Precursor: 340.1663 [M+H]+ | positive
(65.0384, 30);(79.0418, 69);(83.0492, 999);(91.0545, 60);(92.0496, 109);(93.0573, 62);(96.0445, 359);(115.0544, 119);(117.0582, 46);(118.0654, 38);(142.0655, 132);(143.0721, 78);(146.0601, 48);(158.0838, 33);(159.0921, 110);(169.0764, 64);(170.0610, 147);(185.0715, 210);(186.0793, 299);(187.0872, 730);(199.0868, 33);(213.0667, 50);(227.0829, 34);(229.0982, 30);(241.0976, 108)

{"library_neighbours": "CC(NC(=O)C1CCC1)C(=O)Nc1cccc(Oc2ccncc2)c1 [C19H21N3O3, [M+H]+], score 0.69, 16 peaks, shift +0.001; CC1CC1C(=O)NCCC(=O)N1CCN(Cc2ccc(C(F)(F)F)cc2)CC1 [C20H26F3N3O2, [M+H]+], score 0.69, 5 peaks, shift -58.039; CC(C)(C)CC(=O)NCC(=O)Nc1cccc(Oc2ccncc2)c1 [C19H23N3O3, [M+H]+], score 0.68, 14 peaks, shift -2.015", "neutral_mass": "339.1583", "formula": "C19H21N3O3", "smiles": "CC1CC1C(=O)NCCC(=O)Nc1cccc(Oc2ccncc2)c1", "instrument": "Bruker timsTOF Pro 2", "collision_energy": "60 eV", "ccs": "191.8"}
